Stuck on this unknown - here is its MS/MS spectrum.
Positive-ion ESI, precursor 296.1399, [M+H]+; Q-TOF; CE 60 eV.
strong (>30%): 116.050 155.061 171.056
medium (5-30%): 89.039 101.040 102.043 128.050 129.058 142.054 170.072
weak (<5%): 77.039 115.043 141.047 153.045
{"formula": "C17H17N3O2", "smiles": "CCOCC1(c2nc(-c3cccc4ncccc34)no2)CC1"}
